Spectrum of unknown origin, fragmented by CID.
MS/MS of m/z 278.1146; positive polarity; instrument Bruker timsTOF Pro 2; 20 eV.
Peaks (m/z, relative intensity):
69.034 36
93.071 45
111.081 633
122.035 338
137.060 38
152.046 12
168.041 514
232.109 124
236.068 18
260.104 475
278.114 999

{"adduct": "[M+H]+", "precursor_ion": "C13H16N3O4+", "neutral_losses": "H2O (water) to 260.104", "formula": "C13H15N3O4", "smiles": "CC(C)c1ccoc1C(=O)Nc1ccn(CC(=O)O)n1"}
